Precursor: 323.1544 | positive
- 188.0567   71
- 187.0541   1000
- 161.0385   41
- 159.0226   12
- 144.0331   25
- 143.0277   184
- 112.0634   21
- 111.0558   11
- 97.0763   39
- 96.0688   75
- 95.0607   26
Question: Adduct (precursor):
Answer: [M+H]+
Question: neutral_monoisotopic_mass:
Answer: 322.1463
Question: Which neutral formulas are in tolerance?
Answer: C15H22N4O2S (+2.4 ppm), C14H26O6S (+6.6 ppm), C17H23ClN2O2 (+7.2 ppm); 39 CHNOPSFCl formulas within 10 ppm
Question: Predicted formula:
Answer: C15H22N4O2S
Question: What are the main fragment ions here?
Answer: 143.0277 C5H7N2OS+, 97.0763 C5H9N2+, 96.0688 C5H8N2+
Question: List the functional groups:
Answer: sulfone, imidazole, pyrazole
Question: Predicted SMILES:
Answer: Cc1nc(S(=O)(=O)CCn2cccn2)n(C2CCCC2)c1C
Question: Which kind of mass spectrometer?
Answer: Bruker timsTOF Pro 2
Question: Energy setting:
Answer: 40 eV
Question: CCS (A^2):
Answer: 170.9
